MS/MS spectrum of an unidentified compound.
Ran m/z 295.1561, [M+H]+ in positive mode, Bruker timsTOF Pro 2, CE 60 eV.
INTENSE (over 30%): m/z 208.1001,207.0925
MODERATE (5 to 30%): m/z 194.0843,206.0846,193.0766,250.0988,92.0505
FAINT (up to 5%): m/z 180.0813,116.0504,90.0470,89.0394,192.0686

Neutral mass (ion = [M+H]+): 295.1561 - 1.0073 = 294.1488 Da.
Exam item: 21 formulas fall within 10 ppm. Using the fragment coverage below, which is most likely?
C17H18N4O +2.6 ppm, 94%
C9H22N6O3S +4.8 ppm, 90%
C10H15FN10 +7.8 ppm, 92%
Assigned: C17H18N4O; ppm error +2.6; rings + double bonds 11.
Taking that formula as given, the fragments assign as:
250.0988 C15H12N3O+, loss of dimethylamine or ethylamine (C2H7N)
208.1001 C14H12N2+, loss of C3H7N2O
207.0925 C14H11N2+, loss of C3H8N2O
206.0846 C14H10N2+, loss of C3H9N2O
194.0843 C13H10N2+, loss of C4H9N2O
193.0766 C13H9N2+, loss of C4H10N2O
116.0504 C8H6N+, loss of C9H13N3O
Product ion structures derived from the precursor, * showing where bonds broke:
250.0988 *C(=O)NCc1ccc(-n2cnc3ccccc32)cc1
208.1001 *Cc1ccc(-n2cnc3ccccc32)cc1
207.0925 *Cc1ccc(-n2cnc3ccccc32)cc1
206.0846 *Cc1ccc(-n2cnc3ccccc32)cc1
We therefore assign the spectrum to CCNC(=O)NCc1ccc(-n2cnc3ccccc32)cc1, a compound of formula C17H18N4O.
